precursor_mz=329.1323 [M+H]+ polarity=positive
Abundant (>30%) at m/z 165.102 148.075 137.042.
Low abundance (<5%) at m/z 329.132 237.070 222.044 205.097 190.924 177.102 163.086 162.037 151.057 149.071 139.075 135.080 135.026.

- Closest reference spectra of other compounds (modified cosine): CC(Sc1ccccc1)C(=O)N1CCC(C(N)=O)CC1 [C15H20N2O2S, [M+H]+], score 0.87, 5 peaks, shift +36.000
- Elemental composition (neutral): C18H20N2O2S
- Precursor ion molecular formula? C18H21N2O2S+
- What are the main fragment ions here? 165.102 C9H13N2O+, 148.075 C9H10NO+, 137.042 C8H9S+
- Output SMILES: COc1cc(C=NNC(=O)CSc2ccccc2C)ccc1C
- Which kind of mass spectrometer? Orbitrap ID-X
- Energy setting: 30% (normalized)
